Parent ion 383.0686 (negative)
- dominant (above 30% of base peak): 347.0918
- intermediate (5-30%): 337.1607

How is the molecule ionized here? [M+Cl]-
Which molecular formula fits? C16H17ClN4O3
Exercise: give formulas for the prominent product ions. 347.0918 C16H16ClN4O3-
Sum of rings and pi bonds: 10
Can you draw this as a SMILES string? COCC(=O)N1CCc2cc(NC(=O)Cn3cc(Cl)cn3)ccc21
Instrument: Orbitrap ID-X
Energy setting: NCE 20%
